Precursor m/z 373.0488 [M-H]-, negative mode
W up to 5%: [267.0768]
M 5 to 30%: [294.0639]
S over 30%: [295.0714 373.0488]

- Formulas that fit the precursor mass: C26H11FS (-1.3 ppm), C17H14N2O6S (-3.2 ppm), C18H10ClF3N4 (+3.9 ppm); 96 CHNOPSFCl formulas within 5 ppm
- Formula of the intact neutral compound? C17H14N2O6S
- Give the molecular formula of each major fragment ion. 295.0714 C16H11N2O4-; 294.0639 C16H10N2O4-
- Compound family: 1-benzopyrans
- SMILES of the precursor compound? CS(=O)(=O)Nc1cc2occ(NC=O)c(=O)c2cc1Oc1ccccc1
- So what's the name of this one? Iguratimod
- Instrument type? Orbitrap ID-X
- Energy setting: NCE 20
